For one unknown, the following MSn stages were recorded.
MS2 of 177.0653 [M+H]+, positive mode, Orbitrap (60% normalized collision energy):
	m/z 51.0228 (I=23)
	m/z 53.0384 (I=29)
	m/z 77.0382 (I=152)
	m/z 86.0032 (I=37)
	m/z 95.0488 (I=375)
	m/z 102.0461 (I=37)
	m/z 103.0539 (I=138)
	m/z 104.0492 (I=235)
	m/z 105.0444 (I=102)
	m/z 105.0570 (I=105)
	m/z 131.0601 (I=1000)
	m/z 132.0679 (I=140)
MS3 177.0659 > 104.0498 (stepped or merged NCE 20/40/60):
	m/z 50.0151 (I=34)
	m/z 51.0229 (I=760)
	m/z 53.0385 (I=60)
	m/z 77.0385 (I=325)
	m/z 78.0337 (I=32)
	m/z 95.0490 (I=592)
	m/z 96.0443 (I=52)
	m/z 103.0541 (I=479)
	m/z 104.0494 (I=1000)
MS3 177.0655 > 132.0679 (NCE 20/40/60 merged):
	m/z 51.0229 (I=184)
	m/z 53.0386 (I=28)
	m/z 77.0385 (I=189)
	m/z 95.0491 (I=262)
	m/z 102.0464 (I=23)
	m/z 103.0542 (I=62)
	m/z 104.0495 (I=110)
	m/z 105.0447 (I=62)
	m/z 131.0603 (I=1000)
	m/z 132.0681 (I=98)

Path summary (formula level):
C9H9N2O2+ -(CHO2)-> C8H8N2+
1. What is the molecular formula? C9H8N2O2
2. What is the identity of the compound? 2-(1H-indazol-6-yl)acetic acid
3. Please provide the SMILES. O=C(O)Cc1ccc2cn[nH]c2c1
